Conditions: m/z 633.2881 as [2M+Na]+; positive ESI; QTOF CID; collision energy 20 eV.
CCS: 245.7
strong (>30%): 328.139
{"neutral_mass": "305.1488", "formula": "C14H19N5O3"}
